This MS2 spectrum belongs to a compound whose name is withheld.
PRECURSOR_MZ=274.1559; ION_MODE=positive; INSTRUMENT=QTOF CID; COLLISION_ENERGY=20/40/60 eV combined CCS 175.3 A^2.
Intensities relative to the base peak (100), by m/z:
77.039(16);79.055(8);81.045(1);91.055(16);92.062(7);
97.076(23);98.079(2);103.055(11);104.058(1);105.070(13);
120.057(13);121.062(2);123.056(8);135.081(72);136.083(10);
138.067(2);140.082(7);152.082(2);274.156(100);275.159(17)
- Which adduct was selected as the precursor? [M+H]+
- Empirical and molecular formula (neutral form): C15H19N3O2
- Deduced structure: COc1cc(CNC(=O)c2cc(C)nn2C)ccc1C
